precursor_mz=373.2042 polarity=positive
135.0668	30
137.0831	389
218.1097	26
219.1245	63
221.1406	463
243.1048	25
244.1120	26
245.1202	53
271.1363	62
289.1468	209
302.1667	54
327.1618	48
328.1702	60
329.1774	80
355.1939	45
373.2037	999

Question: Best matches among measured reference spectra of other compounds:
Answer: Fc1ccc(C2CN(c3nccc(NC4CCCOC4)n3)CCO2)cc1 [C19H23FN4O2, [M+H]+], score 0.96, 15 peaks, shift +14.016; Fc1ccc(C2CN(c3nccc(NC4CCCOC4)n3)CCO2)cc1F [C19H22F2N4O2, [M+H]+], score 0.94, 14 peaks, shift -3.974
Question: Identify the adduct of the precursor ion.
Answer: [M+H]+
Question: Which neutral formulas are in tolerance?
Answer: C11H28N6O8 (+0.2 ppm), C20H25FN4O2 (+2.1 ppm), C21H34Cl2O (-4.7 ppm), C17H31F3O3S (+6.2 ppm); 63 CHNOPSFCl formulas within 10 ppm
Question: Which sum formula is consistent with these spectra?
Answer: C20H25FN4O2
Question: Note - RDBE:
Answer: 10
Question: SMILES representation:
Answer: Cc1cc(C2CN(c3nccc(NC4CCCOC4)n3)CCO2)ccc1F
Question: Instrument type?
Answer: Bruker timsTOF Pro 2
Question: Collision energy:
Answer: 40 eV
Question: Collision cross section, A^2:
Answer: 198.3
